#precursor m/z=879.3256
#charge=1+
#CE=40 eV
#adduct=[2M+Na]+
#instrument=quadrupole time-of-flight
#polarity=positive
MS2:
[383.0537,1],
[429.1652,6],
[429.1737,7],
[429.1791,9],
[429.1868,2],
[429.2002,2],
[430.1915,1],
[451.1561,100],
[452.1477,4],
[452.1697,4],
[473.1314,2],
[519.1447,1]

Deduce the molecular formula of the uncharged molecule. C19H23F3N4O4
Translate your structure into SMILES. CCCn1c(=O)[nH]c(=O)c2cc(C(=O)NC3CCCC(OCC(F)(F)F)C3)cnc21
